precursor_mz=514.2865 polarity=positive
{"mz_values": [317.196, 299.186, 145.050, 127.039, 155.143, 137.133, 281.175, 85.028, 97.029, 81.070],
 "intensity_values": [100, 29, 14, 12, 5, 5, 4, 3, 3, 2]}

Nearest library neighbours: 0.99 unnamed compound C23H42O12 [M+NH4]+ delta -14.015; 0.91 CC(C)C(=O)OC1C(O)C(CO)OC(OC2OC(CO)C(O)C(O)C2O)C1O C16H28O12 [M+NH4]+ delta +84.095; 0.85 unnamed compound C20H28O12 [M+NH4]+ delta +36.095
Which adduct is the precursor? [M+NH4]+
Neutral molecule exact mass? 496.2520
Candidate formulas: C22H40O12 (+1.4 ppm), C21H42Cl2N6OS (+1.8 ppm), C23H39ClF6O2 (-3.2 ppm), C24H46ClO4PS (-3.3 ppm), C15H36F4N10S2 (+5.0 ppm); 101 CHNOPSFCl formulas within 5 ppm
Neutral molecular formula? C22H40O12
Name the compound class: Lipids and lipid-like molecules > Saccharolipids
Molecular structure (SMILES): C1(O)C(O)C(COC(=O)CCCCCCC(C)C)OC(OC2OC(CO)C(O)C(O)C2O)C1O
Instrument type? Orbitrap ID-X
CE: NCE 20%
